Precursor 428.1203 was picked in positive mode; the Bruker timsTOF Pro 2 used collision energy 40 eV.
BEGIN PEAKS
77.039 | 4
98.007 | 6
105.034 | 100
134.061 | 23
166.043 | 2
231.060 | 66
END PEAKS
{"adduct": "[M+H]+", "neutral_mass": "427.1121", "formula": "C22H22ClN3O2S", "groups": "amide; tertiary amine; benzene ring; morpholine; thiazole; aryl chloride", "smiles": "O=C(NCc1nc(CN2CCOC(c3cccc(Cl)c3)C2)cs1)c1ccccc1", "name": "N-[(4-{[2-(3-chlorophenyl)morpholin-4-yl]methyl}-1,3-thiazol-2-yl)methyl]benzamide"}
